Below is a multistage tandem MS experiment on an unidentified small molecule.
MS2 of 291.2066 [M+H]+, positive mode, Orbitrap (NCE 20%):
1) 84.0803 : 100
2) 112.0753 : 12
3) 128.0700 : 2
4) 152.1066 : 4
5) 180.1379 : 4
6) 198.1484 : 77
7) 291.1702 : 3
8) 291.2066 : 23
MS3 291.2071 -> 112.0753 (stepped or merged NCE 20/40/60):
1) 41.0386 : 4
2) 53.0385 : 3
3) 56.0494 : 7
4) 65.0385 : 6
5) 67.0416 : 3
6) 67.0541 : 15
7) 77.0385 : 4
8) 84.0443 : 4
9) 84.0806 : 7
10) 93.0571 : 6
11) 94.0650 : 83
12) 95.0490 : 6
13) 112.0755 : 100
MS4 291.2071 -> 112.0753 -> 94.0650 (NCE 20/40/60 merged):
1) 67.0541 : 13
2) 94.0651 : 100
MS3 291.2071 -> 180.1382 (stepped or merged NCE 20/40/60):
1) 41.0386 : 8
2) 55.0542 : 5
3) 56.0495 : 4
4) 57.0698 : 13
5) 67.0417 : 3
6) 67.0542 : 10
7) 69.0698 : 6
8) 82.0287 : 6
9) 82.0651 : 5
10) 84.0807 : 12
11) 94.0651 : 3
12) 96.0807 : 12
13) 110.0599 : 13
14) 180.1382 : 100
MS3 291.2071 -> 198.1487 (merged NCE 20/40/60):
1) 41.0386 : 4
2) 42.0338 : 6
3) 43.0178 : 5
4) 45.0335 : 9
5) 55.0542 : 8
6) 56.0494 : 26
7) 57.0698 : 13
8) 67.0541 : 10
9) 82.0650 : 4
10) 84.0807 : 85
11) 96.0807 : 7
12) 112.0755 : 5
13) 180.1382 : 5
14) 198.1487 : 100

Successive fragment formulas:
C17H27N2O2+ -(C11H17NO)-> C6H10NO+ -(H2O)-> C6H8N+
C17H27N2O2+ -(C6H9NO)-> C11H18NO+
C17H27N2O2+ -(C6H7N)-> C11H20NO2+
Q: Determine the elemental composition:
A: C17H26N2O2
Q: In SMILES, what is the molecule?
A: c1ccccc1NC1CCCN(C(=O)C(O)C(C)CC)C1
